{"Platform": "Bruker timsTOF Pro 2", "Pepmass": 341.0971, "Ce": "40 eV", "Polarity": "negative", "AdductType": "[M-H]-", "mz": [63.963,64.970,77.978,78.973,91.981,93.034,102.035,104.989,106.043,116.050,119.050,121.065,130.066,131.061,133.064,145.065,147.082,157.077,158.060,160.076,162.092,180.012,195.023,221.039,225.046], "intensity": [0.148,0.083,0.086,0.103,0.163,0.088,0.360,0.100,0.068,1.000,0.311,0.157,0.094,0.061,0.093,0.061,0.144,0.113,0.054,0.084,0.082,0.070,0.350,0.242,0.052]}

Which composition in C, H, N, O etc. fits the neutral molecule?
C18H18N2O3S
Elucidated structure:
CC1c2ccccc2OC1CNS(=O)(=O)Cc1cccc(C#N)c1
